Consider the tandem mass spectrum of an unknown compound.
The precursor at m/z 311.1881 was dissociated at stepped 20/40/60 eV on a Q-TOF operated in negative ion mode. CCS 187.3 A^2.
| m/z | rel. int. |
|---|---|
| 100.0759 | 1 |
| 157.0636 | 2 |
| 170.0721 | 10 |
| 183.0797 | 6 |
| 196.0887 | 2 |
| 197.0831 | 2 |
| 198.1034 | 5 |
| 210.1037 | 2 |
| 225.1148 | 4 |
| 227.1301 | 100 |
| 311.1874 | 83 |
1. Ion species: [M-H]-
2. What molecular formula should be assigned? C18H24N4O
3. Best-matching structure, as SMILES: CCCCC(=O)N1CCC(c2nc(-c3ccccc3)n[nH]2)CC1
